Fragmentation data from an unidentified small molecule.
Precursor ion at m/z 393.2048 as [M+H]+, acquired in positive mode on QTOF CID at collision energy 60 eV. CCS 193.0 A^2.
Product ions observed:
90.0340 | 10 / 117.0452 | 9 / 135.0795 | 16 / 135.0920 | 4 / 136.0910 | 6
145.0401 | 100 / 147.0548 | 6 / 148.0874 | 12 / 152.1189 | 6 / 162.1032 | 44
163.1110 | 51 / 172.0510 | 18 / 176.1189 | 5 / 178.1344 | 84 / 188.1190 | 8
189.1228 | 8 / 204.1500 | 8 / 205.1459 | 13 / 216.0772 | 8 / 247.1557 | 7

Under [M+H]+, neutral M equals 393.2048 - 1.0073 = 392.1975 Da.
Note: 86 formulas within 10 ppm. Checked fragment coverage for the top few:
C19H29N4O3P -0.5 ppm, 99%
C18H25FN6O3 +0.8 ppm, 99%
C21H24N6O2 +3.7 ppm, 99%
C18H28N6O2S -4.9 ppm, 100%
Tied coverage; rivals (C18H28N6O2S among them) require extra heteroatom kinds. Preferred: C21H24N6O2, +3.7 ppm, RDBE 13.
Explained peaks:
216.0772 C11H10N3O2+, loss of C10H15N3
205.1459 C11H17N4+, loss of C10H8N2O2
204.1500 C12H18N3+, loss of C9H7N3O2
178.1344 C10H16N3+, loss of C11H9N3O2
172.0510 C9H6N3O+, loss of C12H19N3O
162.1032 C9H12N3+, loss of C12H13N3O2
148.0874 C8H10N3+, loss of C13H15N3O2
145.0401 C8H5N2O+, loss of C13H20N4O
117.0452 C7H5N2+, loss of C14H20N4O2
Rough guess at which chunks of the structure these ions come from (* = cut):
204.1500 *CCN(CC*)c1nc(C)cc(C(C)C)n1
148.0874 *N(*)c1nc(C)cc(C(C)C)n1
145.0401 *c1nc2ccccc2c(=O)[nH]1
Formula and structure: C21H24N6O2; Cc1cc(C(C)C)nc(N2CCN(C(=O)c3nc4ccccc4c(=O)[nH]3)CC2)n1
